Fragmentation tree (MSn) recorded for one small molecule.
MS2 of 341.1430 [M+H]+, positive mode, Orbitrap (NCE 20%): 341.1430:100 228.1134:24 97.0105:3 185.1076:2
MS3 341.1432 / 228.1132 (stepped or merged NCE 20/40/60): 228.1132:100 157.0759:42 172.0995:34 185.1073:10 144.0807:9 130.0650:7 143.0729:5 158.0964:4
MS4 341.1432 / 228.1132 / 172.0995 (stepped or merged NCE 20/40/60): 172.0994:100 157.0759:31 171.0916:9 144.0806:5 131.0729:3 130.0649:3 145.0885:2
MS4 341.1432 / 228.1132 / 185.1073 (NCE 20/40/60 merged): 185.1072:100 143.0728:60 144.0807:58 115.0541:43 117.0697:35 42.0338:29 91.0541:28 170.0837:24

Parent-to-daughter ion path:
C18H21N4OS+, minus C5H7NS gives C13H14N3O+, minus C2H2NO gives C11H12N2+
C18H21N4OS+, minus C5H7NS gives C13H14N3O+, minus CHNO gives C12H13N2+
{"formula": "C18H20N4OS", "smiles": "Cn1nccc1-c1ccc(CCNC(=O)NCc2cccs2)cc1", "name": "1-{2-[4-(1-methyl-1H-pyrazol-5-yl)phenyl]ethyl}-3-[(thiophen-2-yl)methyl]urea"}
